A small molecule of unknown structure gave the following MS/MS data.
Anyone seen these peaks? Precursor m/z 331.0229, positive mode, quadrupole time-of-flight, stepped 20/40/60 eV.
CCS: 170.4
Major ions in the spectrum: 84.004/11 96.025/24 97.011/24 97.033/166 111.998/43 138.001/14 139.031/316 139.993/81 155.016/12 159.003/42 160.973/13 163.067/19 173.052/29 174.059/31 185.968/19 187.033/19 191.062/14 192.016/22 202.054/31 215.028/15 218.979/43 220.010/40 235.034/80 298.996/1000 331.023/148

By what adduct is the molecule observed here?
[M+H]+
Formula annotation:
C12H11FN2O4S2
Output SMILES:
COC(=O)c1scc(C)c1S(=O)(=O)Nc1ccncc1F
